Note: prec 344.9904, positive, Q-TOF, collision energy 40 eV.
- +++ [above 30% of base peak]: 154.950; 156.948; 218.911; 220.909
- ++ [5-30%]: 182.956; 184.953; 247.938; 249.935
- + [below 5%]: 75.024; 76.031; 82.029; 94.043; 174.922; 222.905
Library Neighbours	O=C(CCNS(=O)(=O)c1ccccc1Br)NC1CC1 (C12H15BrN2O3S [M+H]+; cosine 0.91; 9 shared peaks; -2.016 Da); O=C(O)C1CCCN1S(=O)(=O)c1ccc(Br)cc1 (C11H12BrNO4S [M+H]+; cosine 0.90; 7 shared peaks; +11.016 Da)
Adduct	[M+H]+
Formula	C12H13BrN2O3S
Fragments	247.938 C7H7BrNO2S+; 218.911 C6H4BrO2S+; 154.950 C6H4Br+
Rdbe	7
Smiles	C#CCNC(=O)CCNS(=O)(=O)c1ccccc1Br
Name	3-(2-bromobenzenesulfonamido)-N-(prop-2-yn-1-yl)propanamide
